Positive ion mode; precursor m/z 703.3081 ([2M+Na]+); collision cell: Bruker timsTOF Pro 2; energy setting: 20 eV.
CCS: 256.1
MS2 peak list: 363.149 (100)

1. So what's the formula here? C20H21FN2O2
